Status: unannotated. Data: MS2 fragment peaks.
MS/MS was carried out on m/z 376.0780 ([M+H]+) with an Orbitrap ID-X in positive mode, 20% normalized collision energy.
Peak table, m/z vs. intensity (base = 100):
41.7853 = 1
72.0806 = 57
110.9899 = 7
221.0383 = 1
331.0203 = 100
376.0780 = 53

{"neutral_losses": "C2H7N (dimethylamine or ethylamine) to 331.0203", "formula": "C17H17N3O3S2", "smiles": "CN(C)CCN(C(=O)c1cccs1)c1nc2cc3c(cc2s1)OCO3"}
